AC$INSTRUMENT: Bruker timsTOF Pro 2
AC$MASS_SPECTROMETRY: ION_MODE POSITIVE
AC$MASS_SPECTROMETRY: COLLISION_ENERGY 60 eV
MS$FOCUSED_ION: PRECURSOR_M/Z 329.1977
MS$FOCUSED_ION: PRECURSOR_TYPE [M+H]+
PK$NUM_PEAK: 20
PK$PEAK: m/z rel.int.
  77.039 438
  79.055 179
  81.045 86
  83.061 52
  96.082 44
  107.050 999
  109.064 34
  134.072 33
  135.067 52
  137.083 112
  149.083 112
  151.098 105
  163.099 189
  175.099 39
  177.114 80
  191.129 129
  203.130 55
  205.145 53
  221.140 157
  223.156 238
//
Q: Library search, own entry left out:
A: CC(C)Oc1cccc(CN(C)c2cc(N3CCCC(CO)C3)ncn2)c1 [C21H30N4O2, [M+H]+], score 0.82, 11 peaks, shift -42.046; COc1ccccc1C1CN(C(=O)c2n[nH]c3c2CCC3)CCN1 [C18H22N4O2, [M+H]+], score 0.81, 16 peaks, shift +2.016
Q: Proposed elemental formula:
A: C18H24N4O2
Q: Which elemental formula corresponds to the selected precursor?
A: C18H25N4O2+
Q: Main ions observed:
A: 223.156 C11H19N4O+, 107.050 C7H7O+, 77.039 C6H5+
Q: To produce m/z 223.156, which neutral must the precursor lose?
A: C7H6O
Q: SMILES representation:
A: OCC1CCCN(c2cc(N(C)Cc3cccc(O)c3)ncn2)C1
